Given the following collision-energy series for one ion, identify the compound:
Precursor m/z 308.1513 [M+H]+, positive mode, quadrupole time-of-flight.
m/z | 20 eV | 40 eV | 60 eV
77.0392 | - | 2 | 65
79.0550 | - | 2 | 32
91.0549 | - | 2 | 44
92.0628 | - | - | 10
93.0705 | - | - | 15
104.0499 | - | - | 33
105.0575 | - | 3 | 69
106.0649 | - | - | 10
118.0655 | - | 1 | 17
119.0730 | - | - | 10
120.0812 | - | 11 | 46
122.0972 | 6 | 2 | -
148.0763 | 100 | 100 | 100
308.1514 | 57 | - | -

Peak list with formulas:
148.0763 C9H10NO+, 120.0812 C8H10N+, 118.0655 C8H8N+, 106.0649 C7H8N+, 105.0575 C7H7N+, 104.0499 C7H6N+, 91.0549 C7H7+, 79.0550 C6H7+
Formula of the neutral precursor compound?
C17H17N5O
Canonical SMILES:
CN(C)c1ccc(C(=O)Nc2cccc(-c3nnc[nH]3)c2)cc1
